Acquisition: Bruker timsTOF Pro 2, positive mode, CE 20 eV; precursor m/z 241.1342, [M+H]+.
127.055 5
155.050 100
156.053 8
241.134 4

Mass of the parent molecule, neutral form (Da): 240.1263. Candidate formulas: C15H16N2O (+2.8 ppm), C9H18F2N2O3 (-6.8 ppm), C10H22FO3P (-8.9 ppm), C8H13FN8 (+9.2 ppm); 11 CHNOPSFCl formulas within 10 ppm. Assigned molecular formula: C15H16N2O. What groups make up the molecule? amide, secondary amine, benzene ring, piperazine. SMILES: O=C(c1ccc2ccccc2c1)N1CCNCC1.
